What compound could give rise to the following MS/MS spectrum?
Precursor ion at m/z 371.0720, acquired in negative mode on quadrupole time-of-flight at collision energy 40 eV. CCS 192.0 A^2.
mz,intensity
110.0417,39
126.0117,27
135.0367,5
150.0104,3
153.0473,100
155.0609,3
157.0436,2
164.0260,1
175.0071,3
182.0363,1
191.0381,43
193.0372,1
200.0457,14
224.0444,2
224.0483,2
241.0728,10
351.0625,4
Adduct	[M-H]-
Neutral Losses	FH (hydrogen fluoride) to 351.0625
Formula	C18H14ClFN4O2
Smiles	Cc1c(C(=O)Nc2ccc(C(N)=O)cc2F)cnn1-c1cccc(Cl)c1
